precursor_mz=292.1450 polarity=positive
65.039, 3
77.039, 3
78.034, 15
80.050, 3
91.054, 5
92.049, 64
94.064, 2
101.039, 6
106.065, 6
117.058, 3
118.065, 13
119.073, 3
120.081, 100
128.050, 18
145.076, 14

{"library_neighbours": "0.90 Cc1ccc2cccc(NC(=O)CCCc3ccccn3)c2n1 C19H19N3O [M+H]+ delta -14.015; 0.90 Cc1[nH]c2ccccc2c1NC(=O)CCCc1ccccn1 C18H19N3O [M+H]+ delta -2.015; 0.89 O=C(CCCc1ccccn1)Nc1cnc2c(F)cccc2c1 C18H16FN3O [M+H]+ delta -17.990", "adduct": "[M+H]+", "neutral_mass": "291.1372", "candidate_formulas": "C18H17N3O (+1.9 ppm), C10H21F4N3S (-5.2 ppm), C7H19F2N5O5 (+7.9 ppm); 21 CHNOPSFCl formulas within 10 ppm", "formula": "C18H17N3O", "groups": "amide; benzene ring; pyridine", "smiles": "C(CCc1ccccn1)C(=O)Nc1cnc2ccccc2c1", "instrument": "Bruker timsTOF Pro 2", "collision_energy": "60 eV", "ccs": "173.7"}
